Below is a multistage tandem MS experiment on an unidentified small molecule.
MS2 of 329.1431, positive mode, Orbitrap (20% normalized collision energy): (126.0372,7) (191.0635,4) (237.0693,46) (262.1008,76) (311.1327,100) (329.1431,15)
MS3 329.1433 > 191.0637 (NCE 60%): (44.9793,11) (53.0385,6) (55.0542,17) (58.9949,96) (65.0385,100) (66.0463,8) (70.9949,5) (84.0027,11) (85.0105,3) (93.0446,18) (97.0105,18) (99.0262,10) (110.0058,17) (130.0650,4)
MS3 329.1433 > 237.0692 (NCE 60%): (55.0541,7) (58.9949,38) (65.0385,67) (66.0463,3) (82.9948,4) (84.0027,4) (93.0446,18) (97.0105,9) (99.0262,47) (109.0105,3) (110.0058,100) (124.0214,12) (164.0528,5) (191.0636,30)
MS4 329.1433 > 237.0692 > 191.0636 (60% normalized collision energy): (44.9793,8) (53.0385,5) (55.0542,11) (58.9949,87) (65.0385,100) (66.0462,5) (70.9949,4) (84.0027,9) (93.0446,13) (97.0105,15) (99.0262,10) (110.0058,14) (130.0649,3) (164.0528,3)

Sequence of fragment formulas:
C17H21N4OS+ -(C7H10N2O)-> C10H11N2S+
Adduct: [M+H]+
Formula: C17H20N4OS
Smiles: CC(C)c1sc(-n2cccc2)nc1C(=O)NCCn1cccc1
